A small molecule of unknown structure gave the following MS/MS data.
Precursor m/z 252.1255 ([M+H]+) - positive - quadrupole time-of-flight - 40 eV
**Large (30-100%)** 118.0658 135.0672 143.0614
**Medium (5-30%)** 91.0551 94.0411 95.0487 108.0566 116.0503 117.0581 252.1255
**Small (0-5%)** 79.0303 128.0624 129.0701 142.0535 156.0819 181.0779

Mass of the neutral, [M+H]+ basis: 252.1255 - 1.0073 = 251.1182 Da
Mass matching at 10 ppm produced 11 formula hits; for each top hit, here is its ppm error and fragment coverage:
C11H14FN5O -0.1 ppm, 100%
C13H18ClN3 -2.8 ppm, 38%
C14H13N5 +4.5 ppm, 99%
C11H17N5S -8.9 ppm, 98%
Equal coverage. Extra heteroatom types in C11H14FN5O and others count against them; C14H13N5 stands (+4.5 ppm, RDBE 11).
Top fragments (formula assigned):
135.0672 C6H7N4+, loss of C8H7N
118.0658 C8H8N+, loss of C6H6N4
117.0581 C8H7N+, loss of C6H7N4
116.0503 C8H6N+, loss of C6H8N4
91.0551 C7H7+, loss of C7H7N5; benzyl/tropylium
Cleavage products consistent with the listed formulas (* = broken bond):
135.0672 *c1ccc2nc(C)nn2n1
118.0658 *N1Cc2ccccc2C1
117.0581 *N1Cc2ccccc2C1
116.0503 *N1Cc2ccccc2C1
Everything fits 2-{2-methyl-[1,2,4]triazolo[1,5-b]pyridazin-6-yl}-2,3-dihydro-1H-isoindole, C14H13N5, SMILES Cc1nc2ccc(N3Cc4ccccc4C3)nn2n1.
